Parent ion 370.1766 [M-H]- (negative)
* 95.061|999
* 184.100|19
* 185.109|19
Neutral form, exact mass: 371.1845. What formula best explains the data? C20H25N3O4. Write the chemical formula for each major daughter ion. 95.061 C5H7N2-. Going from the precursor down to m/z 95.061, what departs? C15H17NO4. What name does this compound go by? 2-(1-{3-[(3,5-dimethyl-1H-pyrazol-1-yl)methyl]phenyl}-N-(oxan-4-yl)formamido)acetic acid. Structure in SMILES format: Cc1cc(C)n(Cc2cccc(C(=O)N(CC(=O)O)C3CCOCC3)c2)n1. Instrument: Bruker timsTOF Pro 2. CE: 60 eV. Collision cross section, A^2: 194.8.
